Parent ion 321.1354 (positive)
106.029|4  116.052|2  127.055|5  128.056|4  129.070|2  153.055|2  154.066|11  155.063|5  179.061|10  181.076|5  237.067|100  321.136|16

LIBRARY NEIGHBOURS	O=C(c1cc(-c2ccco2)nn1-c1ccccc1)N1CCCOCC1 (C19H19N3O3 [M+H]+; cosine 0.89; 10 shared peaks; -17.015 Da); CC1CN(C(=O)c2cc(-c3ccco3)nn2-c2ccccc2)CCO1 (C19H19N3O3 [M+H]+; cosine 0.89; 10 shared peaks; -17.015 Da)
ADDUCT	[M+H]+
NEUTRAL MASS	320.1273
FORMULA	C18H16N4O2
GROUPS	amide, nitrile, benzene ring, furan, pyrazole
SMILES	N#CCCCNC(=O)c1cc(-c2ccco2)nn1-c1ccccc1
NAME	N-(3-cyanopropyl)-3-(furan-2-yl)-1-phenyl-1H-pyrazole-5-carboxamide
INSTRUMENT	Bruker timsTOF Pro 2
COLLISION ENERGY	stepped 20/40/60 eV
CCS	174.0
